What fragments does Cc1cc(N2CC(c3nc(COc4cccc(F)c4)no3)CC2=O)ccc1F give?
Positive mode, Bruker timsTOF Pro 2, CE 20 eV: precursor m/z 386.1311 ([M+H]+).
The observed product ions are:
large: 138.0723,221.0728,249.0681,386.1318. medium: 125.0406,167.0629,192.0830.
CCS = 182.3
